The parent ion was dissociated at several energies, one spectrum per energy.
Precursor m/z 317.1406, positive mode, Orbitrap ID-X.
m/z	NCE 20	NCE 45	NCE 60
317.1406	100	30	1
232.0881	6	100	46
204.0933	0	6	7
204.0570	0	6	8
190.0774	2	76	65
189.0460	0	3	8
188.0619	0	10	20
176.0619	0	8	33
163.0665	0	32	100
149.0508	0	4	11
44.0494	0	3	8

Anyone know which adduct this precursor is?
[M+H]+
Annotated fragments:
232.0881 C12H11FN3O+, 190.0774 C10H9FN3+, 188.0619 C10H7FN3+, 176.0619 C9H7FN3+, 149.0508 C8H6FN2+
Based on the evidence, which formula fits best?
C16H17FN4O2
Structure, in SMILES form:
N(C(=O)C1CN(c2ncnc3ccc(F)cc23)CCO1)C1CC1
